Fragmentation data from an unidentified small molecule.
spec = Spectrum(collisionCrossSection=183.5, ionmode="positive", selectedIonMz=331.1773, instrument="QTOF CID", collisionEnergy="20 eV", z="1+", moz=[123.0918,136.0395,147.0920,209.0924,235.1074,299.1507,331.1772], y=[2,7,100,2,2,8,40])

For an [M+H]+ ion, the uncharged species has mass 331.1773 - 1.0073 = 330.1700 Da.
Candidates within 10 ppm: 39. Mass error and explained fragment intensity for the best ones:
C14H23FN4O4 -0.9 ppm, 92%
C15H27N2O4P -2.5 ppm, 92%
C17H22N4O3 +2.5 ppm, 99%
C12H23ClN8O +5.1 ppm, 92%
C11H23N8O2P +5.6 ppm, 98%
Coverage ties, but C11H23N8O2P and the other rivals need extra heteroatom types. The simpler C17H22N4O3 is right (+2.5 ppm; RDBE 9).
Fragments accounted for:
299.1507 C16H19N4O2+, loss of methanol (CH4O)
147.0920 C9H11N2+, loss of C8H12N2O3
136.0395 C7H6NO2+, loss of C10H17N3O
Structural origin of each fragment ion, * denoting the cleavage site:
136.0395 *C(=O)c1ccc(OC)nc1
The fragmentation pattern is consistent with N1(C(=O)c2ccc(OC)nc2)CC(OC)CC1c1nc(C)c(C)[nH]1, formula C17H22N4O3.
A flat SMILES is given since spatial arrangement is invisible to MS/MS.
